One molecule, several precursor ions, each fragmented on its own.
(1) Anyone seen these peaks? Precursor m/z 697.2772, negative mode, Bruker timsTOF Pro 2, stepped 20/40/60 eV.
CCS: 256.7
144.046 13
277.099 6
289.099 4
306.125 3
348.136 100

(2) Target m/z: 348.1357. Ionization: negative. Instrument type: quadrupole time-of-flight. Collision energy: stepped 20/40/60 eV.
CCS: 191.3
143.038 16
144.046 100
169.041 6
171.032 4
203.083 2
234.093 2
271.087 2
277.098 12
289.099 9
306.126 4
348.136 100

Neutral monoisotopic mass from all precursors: 349.1422 from 697.2772 as [2M-H]-; 349.1430 from 348.1357 as [M-H]-.
1. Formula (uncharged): C20H19N3O3
2. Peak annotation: from the [2M-H]- precursor, 348.136 C20H18N3O3-; 289.099 C18H13N2O2-; 277.099 C17H13N2O2-; 144.046 C9H6NO-
3. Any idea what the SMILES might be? CC(=O)NCC(NC(=O)c1c[nH]c(=O)c2ccccc12)c1ccccc1
